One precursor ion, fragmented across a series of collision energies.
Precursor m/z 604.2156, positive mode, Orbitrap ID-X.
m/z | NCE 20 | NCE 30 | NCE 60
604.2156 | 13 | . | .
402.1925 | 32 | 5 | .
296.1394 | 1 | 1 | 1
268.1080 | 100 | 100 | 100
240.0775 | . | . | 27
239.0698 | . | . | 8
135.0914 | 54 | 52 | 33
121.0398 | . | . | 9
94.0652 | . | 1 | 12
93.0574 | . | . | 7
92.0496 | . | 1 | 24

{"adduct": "[M+H]+", "fragments": "402.1925 C23H24N5O2+, 268.1080 C15H14N3O2+, 135.0914 C8H11N2+, 94.0652 C6H8N+, 92.0496 C6H6N+", "formula": "C32H28F3N5O4", "smiles": "CCOc1ccc(-n2c(C(C)N(Cc3cccnc3)C(=O)Cc3ccc(OC(F)(F)F)cc3)nc3ncccc3c2=O)cc1"}
